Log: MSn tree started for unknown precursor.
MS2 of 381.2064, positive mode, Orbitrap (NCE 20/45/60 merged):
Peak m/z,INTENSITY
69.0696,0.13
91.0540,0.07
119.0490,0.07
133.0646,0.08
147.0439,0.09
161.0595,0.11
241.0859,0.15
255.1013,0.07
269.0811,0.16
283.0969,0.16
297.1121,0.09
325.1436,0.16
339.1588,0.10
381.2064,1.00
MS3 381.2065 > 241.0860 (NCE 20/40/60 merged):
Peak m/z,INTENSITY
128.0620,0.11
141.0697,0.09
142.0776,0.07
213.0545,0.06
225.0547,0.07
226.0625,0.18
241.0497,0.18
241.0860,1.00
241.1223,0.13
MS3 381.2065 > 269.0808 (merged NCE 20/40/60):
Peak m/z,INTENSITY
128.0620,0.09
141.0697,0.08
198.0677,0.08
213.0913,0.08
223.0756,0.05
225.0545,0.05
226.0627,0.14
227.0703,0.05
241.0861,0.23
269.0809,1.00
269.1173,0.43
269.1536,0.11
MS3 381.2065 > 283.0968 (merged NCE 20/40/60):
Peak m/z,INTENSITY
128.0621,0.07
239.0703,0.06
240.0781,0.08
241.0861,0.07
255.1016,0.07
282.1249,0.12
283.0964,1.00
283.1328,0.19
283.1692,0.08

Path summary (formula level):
C24H29O4+ -(C9H16O)-> C15H13O3+
C24H29O4+ -(C8H16)-> C16H13O4+
C24H29O4+ -(C7H14)-> C17H15O4+
Adduct: [M+H]+
Formula: C24H28O4
Class: Coumarins and derivatives / Pyranocoumarins
Smiles: C=CC(C)(C)c1cc2c(O)c3c(c(C(C)(C)C=C)c2oc1=O)OC(C)(C)C=C3
Name: Clausarin
Reported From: Clausena excavata, Citrus trifoliata, Citrus maxima, Clausena pentaphylla and others
